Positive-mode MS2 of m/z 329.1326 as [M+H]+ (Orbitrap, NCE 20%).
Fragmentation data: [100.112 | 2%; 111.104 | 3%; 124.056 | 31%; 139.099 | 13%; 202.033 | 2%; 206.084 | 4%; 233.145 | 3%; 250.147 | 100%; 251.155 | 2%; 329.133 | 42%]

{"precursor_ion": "C15H22FN2O3S+", "fragments": "250.147 C14H19FN2O+; 233.145 C14H18FN2+; 139.099 C8H13NO+; 124.056 C7H7FN+", "formula": "C15H21FN2O3S", "rdbe": "6", "groups": "amide, aniline nitrogen, sulfonamide, benzene ring, piperidine, aryl fluoride", "smiles": "CC1CCN(C(=O)CN(c2cccc(F)c2)S(C)(=O)=O)CC1"}
